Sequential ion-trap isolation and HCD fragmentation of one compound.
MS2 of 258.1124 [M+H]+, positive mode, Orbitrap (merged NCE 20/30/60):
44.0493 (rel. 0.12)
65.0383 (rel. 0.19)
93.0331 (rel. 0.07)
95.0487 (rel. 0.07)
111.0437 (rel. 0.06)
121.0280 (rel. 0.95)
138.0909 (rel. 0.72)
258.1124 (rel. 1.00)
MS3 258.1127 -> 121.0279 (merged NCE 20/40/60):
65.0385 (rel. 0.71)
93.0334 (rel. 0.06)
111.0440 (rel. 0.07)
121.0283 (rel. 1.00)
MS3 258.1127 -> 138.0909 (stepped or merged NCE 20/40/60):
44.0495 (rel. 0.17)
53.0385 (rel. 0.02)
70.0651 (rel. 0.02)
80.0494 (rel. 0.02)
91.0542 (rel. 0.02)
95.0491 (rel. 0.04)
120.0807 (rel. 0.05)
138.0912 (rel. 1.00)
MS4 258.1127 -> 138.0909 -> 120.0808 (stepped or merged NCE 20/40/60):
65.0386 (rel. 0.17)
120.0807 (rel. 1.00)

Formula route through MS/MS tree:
C15H16NO3+ -(C8H11NO)-> C7H5O2+
C15H16NO3+ -(C7H4O2)-> C8H12NO+ -(H2O)-> C8H10N+
Neutral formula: C15H15NO3
Putative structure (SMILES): c1cccc(O)c1C(=O)N1CCC(c2ccco2)C1
